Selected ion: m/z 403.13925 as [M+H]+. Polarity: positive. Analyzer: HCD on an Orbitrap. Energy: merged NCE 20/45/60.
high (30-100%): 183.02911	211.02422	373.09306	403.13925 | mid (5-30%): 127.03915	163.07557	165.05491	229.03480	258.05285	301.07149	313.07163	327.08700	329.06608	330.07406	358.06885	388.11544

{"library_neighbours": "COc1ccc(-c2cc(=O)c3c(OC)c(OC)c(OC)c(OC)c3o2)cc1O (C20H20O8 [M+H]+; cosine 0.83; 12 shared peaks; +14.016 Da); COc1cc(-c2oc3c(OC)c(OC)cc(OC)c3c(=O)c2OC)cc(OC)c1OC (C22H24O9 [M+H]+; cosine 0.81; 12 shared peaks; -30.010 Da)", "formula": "C21H22O8", "np_class": "Shikimates and Phenylpropanoids / Flavonoids", "smiles": "COc1ccc(-c2cc(=O)c3c(OC)c(OC)c(OC)c(OC)c3o2)cc1OC", "name": "Nobiletin", "main_genus": "Citrus"}
